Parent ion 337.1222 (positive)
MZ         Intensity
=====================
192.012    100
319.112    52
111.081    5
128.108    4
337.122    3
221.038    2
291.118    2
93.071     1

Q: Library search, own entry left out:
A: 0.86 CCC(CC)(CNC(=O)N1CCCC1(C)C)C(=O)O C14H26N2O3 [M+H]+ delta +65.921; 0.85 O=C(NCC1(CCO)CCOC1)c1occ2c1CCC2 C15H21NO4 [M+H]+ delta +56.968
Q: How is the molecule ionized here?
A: [M+H]+
Q: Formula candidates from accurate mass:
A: C16H20N2O4S (+1.6 ppm), C19H17ClN4 (+2.2 ppm), C12H16N8O2S (+9.6 ppm); 77 CHNOPSFCl formulas within 10 ppm
Q: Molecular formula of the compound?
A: C16H20N2O4S
Q: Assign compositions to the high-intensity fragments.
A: 319.112 C16H19N2O3S+; 192.012 C9H6NO2S+; 128.108 C7H14NO+; 111.081 C7H11O+
Q: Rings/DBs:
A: 8
Q: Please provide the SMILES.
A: CC(C)CC(CNC(=O)c1ccc2c(c1)NC(=O)CS2)C(=O)O
Q: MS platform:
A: Bruker timsTOF Pro 2
Q: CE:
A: 20 eV
Q: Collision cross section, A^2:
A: 184.8
